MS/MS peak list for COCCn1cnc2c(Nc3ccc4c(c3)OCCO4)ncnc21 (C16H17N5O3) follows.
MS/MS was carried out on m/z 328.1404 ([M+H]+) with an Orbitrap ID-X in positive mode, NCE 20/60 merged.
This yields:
59.0490,10%
186.0775,9%
214.0725,17%
228.0882,3%
242.0675,7%
244.1195,3%
270.0990,28%
328.1402,100%
